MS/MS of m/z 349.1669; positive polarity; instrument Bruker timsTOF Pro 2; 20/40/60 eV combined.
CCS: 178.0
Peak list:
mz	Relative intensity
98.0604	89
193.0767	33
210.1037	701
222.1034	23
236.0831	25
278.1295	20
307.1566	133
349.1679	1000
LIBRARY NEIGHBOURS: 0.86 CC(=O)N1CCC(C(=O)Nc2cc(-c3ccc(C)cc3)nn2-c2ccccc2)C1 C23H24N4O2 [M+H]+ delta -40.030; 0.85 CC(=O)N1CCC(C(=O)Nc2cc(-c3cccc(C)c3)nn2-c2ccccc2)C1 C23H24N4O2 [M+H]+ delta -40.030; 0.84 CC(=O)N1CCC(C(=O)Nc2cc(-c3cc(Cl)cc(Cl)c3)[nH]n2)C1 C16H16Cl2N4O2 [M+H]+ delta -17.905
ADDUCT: [M+H]+
FORMULA: C20H20N4O2
FRAGMENTS: 307.1566 C18H19N4O+, 210.1037 C13H12N3+, 193.0767 C13H9N2+, 98.0604 C5H8NO+
NEUTRAL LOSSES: C2H2O (ketene) to 307.1566
SMILES: CC(=O)N1CCC(C(=O)Nc2cccc(-c3nc4ccccc4[nH]3)c2)C1
